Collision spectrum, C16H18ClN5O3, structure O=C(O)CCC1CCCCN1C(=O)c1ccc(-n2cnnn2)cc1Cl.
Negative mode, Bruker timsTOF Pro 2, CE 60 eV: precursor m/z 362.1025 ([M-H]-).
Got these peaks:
Strong: [115.029,151.006,149.998,116.037]
Medium: [156.103 [C8H14NO2-],260.060,177.024,196.052,170.036,110.096 [C7H12N-],138.092 [C8H12NO-],176.001,169.077,224.082]
Weak: [168.055,198.069,142.041,136.077 [C8H10NO-]]
Ion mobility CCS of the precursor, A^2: 186.8
